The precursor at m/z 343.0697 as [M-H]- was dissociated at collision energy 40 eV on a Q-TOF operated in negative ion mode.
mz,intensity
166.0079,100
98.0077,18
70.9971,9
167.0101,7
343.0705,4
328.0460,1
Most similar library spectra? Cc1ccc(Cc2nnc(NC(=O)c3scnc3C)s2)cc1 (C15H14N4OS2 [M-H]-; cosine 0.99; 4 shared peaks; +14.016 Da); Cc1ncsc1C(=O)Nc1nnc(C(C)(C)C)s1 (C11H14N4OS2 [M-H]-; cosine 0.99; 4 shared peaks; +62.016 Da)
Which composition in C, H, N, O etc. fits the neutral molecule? C16H16N4OS2
Structure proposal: Cc1ncsc1C(=O)Nc1nnc(C(C)(C)c2ccccc2)s1
Known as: 4-methyl-N-[5-(2-phenylpropan-2-yl)-1,3,4-thiadiazol-2-yl]-1,3-thiazole-5-carboxamide
